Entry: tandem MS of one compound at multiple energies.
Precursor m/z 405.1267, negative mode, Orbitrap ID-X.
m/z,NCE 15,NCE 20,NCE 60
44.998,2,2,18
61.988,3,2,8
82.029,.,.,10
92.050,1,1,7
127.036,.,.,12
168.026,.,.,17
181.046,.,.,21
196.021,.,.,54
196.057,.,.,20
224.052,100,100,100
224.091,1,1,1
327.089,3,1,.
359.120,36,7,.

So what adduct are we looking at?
[M+HCOO]-
Give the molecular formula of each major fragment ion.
359.120 C19H17F2N2O3-
Empirical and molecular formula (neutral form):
C19H18F2N2O3
Connectivity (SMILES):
COc1ccc(N2CC(C(=O)NCc3cc(F)cc(F)c3)CC2=O)cc1
